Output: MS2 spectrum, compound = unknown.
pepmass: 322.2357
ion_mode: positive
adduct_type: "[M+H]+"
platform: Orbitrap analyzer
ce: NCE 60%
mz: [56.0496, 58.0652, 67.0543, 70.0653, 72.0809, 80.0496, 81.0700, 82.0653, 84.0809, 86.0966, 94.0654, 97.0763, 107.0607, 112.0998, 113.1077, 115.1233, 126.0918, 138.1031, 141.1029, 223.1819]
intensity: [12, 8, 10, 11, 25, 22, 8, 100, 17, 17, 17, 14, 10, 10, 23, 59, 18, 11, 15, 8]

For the [M+H]+ case the neutral comes to 322.2357 - 1.0073 = 321.2284 Da.
At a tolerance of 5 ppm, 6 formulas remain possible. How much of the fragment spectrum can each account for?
C12H28FN7O2 -1.3 ppm, 86%
C17H30F3NO +1.5 ppm, 55%
C15H27N7O +2.2 ppm, 98%
C13H32N5O2P -2.9 ppm, 86%
C15H35N3S2 +3.7 ppm, 44%
We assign C15H27N7O, which fits the MS/MS peaks best (+2.2 ppm; RDBE = 6).
Assign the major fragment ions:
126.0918 C7H12NO+, loss of C8H16N6
115.1233 C6H15N2+, loss of C9H13N5O
113.1077 C6H13N2+, loss of C9H15N5O
86.0966 C5H12N+, loss of C10H16N6O
82.0653 C5H8N+, loss of C10H20N6O
80.0496 C5H6N+, loss of C10H22N6O
72.0809 C4H10N+, loss of C11H18N6O
Fragments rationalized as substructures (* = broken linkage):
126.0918 *C(=O)CC1CCN(*)CC1
115.1233 *N1CCN(CC)CC1
113.1077 *N1CCN(CC)CC1
82.0653 *C1CCN(*)CC1
The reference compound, O=C(CC1CCN(c2nnnn2C)CC1)N1CCN(CC)CC1, has the formula C15H27N7O.
